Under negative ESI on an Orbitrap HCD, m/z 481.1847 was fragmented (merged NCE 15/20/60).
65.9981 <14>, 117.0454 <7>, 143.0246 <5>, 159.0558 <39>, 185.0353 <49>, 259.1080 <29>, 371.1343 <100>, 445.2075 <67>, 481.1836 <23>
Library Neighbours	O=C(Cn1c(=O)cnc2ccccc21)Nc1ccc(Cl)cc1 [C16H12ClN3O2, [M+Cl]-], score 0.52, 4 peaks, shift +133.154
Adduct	[M+Cl]-
Candidate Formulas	C15H33ClF2N8OS (-0.4 ppm), C16H31N8O5P (-0.5 ppm), C23H28F6N2 (-0.8 ppm), C22H30N4O6 (-2.8 ppm), C25H32ClFN2O2 (+3.7 ppm); 74 CHNOPSFCl formulas within 5 ppm
Formula	C22H30N4O6
Smiles	CC(C)(C)OC(=O)Nc1ccc(-c2cc(C(=O)NCCCCCCC(=O)NO)no2)cc1
